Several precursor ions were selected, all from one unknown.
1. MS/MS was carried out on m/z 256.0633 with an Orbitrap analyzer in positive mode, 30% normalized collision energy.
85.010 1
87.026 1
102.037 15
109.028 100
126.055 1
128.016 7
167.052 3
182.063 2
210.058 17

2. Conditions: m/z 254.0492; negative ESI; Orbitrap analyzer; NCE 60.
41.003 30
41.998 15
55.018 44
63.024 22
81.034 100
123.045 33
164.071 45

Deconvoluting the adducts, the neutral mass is 255.0560 from 256.0633 as [M+H]+, 255.0565 from 254.0492 as [M-H]-.
1. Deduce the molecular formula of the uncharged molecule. C11H13NO4S
2. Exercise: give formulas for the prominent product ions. from the [M+H]+ precursor, 210.058 C10H12NO2S+, 128.016 C5H6NOS+, 109.028 C6H5O2+, 102.037 C4H8NS+
3. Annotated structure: Cc1ccoc1C(=O)NC1(C(=O)O)CCSC1
